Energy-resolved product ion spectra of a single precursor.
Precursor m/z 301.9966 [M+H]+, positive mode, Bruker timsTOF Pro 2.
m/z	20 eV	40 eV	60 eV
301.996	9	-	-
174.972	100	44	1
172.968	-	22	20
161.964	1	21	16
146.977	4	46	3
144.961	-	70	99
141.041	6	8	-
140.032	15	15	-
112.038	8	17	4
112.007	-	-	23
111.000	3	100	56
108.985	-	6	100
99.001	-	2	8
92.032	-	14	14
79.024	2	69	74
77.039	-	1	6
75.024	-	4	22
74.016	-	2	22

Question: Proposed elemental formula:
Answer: C10H8Cl2F3NO2
Question: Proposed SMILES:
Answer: c1c(Cl)ccc(Cl)c1OCC(=O)NCC(F)(F)F
